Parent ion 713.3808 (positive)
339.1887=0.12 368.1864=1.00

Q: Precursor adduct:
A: [2M+Na]+
Q: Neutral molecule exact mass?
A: 345.1965
Q: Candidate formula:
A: C18H24FN5O
Q: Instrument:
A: Bruker timsTOF Pro 2
Q: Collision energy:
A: 40 eV
Q: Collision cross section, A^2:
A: 253.8
